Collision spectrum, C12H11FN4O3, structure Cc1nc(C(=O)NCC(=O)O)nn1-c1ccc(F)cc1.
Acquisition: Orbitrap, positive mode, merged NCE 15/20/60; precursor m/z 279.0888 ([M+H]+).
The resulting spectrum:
over 30%:
135.0349,279.0889 [C12H12FN4O3+],222.0673,233.0832 [C11H10FN4O+]
5 to 30%:
83.0287,123.0349,113.0393
up to 5%:
261.0782 [C12H10FN4O2+]
